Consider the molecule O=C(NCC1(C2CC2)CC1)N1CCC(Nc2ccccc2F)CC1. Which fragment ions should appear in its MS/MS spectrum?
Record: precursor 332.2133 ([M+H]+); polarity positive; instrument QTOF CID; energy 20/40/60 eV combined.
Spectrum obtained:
ABUNDANT, > 30 %: [122.041 [C7H5FN+], 193.078 [C10H10FN2O+], 221.109 [C12H14FN2O+], 332.214 [C19H27FN3O+]]
LESS ABUNDANT, 5–30 %: [84.081 [C5H10N+], 136.056 [C8H7FN+], 137.064 [C8H8FN+], 138.092 [C8H12NO+], 139.088 [C7H11N2O+], 150.072 [C9H9FN+], 176.088 [C11H11FN+]]
LOW ABUNDANCE, ≤ 5 %: [95.030 [C6H4F+], 124.057 [C7H7FN+], 127.087 [C6H11N2O+], 130.066, 135.049 [C8H6FN+], 221.166 [C13H21N2O+], 238.136 [C12H17FN3O+], 289.208]
